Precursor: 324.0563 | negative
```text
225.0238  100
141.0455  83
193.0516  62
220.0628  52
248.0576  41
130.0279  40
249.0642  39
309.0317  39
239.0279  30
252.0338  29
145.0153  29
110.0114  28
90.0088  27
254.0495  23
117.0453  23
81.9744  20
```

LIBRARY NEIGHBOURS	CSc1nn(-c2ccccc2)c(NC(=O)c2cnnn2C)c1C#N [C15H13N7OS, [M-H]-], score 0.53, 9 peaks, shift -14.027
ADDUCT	[M-H]-
FORMULA	C15H11N5O2S
RDBE	13
GROUPS	amide; nitrile; thioether; benzene ring; pyrazole
SMILES	CSc1nn(-c2ccccc2)c(NC(=O)c2cocn2)c1C#N
INSTRUMENT	Bruker timsTOF Pro 2
COLLISION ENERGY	40 eV
CCS	175.9
